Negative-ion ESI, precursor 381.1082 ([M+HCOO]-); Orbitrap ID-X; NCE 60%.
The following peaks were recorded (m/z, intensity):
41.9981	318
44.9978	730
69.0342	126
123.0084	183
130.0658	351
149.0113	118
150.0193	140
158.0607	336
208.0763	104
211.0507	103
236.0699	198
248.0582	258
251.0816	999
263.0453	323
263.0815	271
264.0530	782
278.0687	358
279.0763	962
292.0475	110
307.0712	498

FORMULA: C19H16N2O4
SMILES: Cn1cc(C(=O)Nc2ccc3c(c2)OCCO3)c2ccccc2c1=O
NAME: CeMMEC1
